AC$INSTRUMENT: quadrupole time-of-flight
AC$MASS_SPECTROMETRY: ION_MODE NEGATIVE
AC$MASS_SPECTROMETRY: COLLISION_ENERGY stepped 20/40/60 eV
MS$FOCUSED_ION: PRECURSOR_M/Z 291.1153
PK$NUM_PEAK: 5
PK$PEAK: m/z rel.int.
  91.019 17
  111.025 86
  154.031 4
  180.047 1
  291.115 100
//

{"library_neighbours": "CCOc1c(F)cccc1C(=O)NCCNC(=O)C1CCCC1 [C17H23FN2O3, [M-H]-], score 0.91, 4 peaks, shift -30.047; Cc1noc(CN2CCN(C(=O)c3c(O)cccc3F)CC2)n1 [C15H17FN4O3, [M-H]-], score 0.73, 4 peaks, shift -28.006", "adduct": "[M-H]-", "candidate_formulas": "C15H17FN2O3 (+0.9 ppm), C10H18ClFN6O (+3.8 ppm), C13H22FO4P (-4.8 ppm), C18H16N2O2 (+4.8 ppm); 30 CHNOPSFCl formulas within 10 ppm", "formula": "C15H17FN2O3", "precursor_ion": "C15H16FN2O3-", "fragments": "154.031 C7H5FNO2-, 111.025 C6H4FO-, 91.019 C6H3O-", "name": "N-[3-(3,5-dimethyl-1,2-oxazol-4-yl)propyl]-2-fluoro-6-hydroxybenzamide", "smiles": "Cc1noc(C)c1CCCNC(=O)c1c(O)cccc1F"}
